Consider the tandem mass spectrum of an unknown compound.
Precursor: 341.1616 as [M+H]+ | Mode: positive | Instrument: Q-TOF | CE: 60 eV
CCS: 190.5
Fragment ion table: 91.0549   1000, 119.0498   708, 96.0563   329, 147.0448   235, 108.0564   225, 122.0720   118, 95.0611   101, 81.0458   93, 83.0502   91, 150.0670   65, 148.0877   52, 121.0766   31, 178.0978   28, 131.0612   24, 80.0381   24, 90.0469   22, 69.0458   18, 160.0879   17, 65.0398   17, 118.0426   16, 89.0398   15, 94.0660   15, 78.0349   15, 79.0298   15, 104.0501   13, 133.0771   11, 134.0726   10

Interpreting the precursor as [M+H]+ gives M = 341.1616 - 1.0073, i.e. 340.1543 Da.
10 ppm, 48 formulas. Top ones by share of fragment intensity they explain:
C11H20N10OS +0.3 ppm, 100%
C15H21FN4O4 -1.1 ppm, 100%
C18H20N4O3 +2.3 ppm, 100%
C16H25N2O4P -2.6 ppm, 100%
C17H25ClN2O3 -3.1 ppm, 100%
Tied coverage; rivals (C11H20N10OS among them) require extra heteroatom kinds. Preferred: C18H20N4O3, +2.3 ppm, RDBE 11.
Annotated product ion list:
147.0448 C9H7O2+, loss of C9H14N4O
122.0720 C6H8N3+, loss of C12H13NO3
119.0498 C8H7O+, loss of C10H14N4O2
108.0564 C5H6N3+, loss of C13H15NO3
96.0563 C4H6N3+, loss of C14H15NO3
95.0611 C5H7N2+, loss of C13H14N2O3
91.0549 C7H7+, loss of C11H14N4O3; benzyl/tropylium
The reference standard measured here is N-[(3S,4S)-3-[(pyrimidin-4-yl)amino]oxan-4-yl]-1,3-dihydro-2-benzofuran-5-carboxamide, C18H20N4O3, O=C(NC1CCOCC1Nc1ccncn1)c1ccc2c(c1)COC2.
Chiral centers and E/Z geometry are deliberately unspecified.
